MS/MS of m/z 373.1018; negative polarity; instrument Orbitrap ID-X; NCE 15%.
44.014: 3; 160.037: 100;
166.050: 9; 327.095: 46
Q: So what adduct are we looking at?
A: [M+HCOO]-
Q: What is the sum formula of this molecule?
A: C15H15F3N2O3
Q: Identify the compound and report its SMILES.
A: O=C(NCCC(O)c1ccco1)Nc1ccc(C(F)(F)F)cc1
